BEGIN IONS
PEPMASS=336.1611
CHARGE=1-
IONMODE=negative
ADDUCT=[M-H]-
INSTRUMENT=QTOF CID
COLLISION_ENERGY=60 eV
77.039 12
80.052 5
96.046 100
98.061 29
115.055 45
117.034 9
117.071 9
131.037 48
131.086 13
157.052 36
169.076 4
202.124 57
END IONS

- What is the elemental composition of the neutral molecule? C21H23NO3
- Which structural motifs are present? carboxylic acid, amide, benzene ring
- Output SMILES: CN(Cc1ccc(C(=O)O)cc1)C(=O)CC1CC(c2ccccc2)C1
